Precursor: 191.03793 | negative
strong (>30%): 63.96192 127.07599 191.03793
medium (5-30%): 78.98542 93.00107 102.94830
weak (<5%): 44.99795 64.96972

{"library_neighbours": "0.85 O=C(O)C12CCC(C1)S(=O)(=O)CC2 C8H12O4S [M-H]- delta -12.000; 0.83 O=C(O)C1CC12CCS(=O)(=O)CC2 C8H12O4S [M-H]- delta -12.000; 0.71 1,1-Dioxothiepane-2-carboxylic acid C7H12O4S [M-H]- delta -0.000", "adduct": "[M-H]-", "formula": "C7H12O4S", "rdbe": "2", "smiles": "CC1CC(C(=O)O)CCS1(=O)=O", "instrument": "Orbitrap ID-X", "collision_energy": "merged NCE 20/30/60"}
